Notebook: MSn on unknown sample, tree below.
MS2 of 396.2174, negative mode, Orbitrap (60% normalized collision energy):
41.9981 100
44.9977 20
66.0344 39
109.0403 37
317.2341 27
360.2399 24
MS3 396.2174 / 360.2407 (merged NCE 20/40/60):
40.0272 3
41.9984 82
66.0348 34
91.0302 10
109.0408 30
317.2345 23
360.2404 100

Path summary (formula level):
C19H31ClN5O2-, minus ClH gives C19H30N5O2-
Q: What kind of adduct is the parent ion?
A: [M+Cl]-
Q: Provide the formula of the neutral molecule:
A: C19H31N5O2
Q: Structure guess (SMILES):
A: CN1CCC(N2CCC(CCNC(=O)c3ccc(C(N)=O)[nH]3)CC2)CC1
